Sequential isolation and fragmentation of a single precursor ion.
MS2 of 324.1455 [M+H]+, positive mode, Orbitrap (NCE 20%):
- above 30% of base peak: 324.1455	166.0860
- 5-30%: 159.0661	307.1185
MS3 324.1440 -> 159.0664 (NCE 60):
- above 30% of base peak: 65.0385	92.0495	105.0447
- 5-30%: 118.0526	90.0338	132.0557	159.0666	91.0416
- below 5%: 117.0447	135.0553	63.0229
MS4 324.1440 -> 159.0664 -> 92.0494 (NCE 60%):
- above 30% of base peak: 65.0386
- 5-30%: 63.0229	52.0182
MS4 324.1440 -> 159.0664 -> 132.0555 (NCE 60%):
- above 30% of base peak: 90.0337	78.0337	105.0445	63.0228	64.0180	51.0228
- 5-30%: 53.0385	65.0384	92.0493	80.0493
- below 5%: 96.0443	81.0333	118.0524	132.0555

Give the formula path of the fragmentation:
C17H18N5O2+ -(C9H11NO2)-> C8H7N4+ -(CHN)-> C7H6N3+
Formula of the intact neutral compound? C17H17N5O2. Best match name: 4-(2-amino-1,4-dihydro[1,3,5]triazino[1,2-a]benzimidazol-4-yl)-2-ethoxyphenol. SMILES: c12ccccc1nc1n2C(c2ccc(O)c(OCC)c2)N=C(N)N1.
